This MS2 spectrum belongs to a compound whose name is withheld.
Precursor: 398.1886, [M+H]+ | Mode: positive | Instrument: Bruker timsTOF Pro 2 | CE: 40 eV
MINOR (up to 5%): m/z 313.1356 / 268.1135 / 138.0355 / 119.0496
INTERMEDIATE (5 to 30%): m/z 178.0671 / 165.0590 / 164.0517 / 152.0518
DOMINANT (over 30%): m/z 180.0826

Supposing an [M+H]+ ion, M works out to 398.1886 - 1.0073 = 397.1813 Da.
Considering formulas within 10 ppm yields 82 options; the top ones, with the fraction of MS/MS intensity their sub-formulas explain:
C22H24FN3O3 +2.9 ppm, 100%
C12H22F3N9O3 +3.9 ppm, 100%
C18H23N9S +4.1 ppm, 100%
C15H27N9S2 -4.4 ppm, 100%
The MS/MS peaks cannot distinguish C22H24FN3O3 from C18H23N9S. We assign C22H24FN3O3 (+2.9 ppm error, RDBE 12).
Interpretation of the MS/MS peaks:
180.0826 C10H11FNO+, loss of C12H14N2O2
178.0671 C10H9FNO+, loss of C12H16N2O2
165.0590 C9H8FNO+, loss of C13H17N2O2
164.0517 C9H7FNO+, loss of C13H18N2O2
152.0518 C8H7FNO+, loss of C14H18N2O2
Matched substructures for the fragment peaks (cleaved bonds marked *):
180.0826 *CN1CC(C)Oc2c(F)cccc21
178.0671 *CN1CC(C)Oc2c(F)cccc21
165.0590 *N1CC(C)Oc2c(F)cccc21
164.0517 *N1CC(C)Oc2c(F)cccc21
Top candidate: N-cyclopropyl-3-{[2-(8-fluoro-2-methyl-3,4-dihydro-2H-1,4-benzoxazin-4-yl)acetamido]methyl}benzamide, C22H24FN3O3, SMILES CC1CN(CC(=O)NCc2cccc(C(=O)NC3CC3)c2)c2cccc(F)c2O1
